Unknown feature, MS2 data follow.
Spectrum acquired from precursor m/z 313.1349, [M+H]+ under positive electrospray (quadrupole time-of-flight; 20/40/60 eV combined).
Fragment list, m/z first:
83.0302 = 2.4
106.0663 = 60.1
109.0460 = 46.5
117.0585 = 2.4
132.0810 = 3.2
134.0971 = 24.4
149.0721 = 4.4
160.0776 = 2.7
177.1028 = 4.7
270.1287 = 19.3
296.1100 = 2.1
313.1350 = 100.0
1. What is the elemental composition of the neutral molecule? C18H17FN2O2
2. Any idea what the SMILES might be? NC(=O)c1cccc2c1CCCN2C(=O)Cc1ccccc1F
